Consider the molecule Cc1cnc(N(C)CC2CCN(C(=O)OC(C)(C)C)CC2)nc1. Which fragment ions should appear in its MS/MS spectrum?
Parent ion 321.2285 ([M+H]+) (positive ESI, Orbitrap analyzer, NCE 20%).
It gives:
98.0962 100 = C6H12N+
221.1764 71 = C12H21N4+
265.1663 13 = C13H21N4O2+
